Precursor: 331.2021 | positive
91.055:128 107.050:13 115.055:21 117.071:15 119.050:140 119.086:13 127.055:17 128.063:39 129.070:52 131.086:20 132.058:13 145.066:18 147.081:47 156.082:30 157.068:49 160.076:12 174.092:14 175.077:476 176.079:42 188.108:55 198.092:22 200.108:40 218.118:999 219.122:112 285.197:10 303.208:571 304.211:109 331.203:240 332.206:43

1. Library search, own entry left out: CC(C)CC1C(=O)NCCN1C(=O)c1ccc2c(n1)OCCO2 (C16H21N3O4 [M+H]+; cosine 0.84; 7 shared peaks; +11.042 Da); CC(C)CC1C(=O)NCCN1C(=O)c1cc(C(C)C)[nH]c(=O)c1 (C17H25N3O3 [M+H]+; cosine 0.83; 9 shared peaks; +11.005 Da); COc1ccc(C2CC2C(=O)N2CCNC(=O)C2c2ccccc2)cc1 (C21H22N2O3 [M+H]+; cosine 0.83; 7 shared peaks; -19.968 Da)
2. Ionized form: [M+H]+
3. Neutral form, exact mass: 330.1943
4. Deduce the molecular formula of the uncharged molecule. C19H26N2O3
5. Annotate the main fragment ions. 303.208 C18H27N2O2+, 218.118 C13H16NO2+, 175.077 C11H11O2+, 119.050 C8H7O+, 91.055 C7H7+
6. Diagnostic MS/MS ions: 91.055 = benzyl/tropylium
7. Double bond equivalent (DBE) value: 8
8. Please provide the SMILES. C1(CC(C)C)C(=O)NCCN1C(=O)c1cccc(C2CCOC2)c1
9. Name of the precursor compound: 3-(2-methylpropyl)-4-[3-(oxolan-3-yl)benzoyl]piperazin-2-one
10. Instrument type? Bruker timsTOF Pro 2
11. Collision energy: stepped 20/40/60 eV
12. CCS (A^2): 177.7
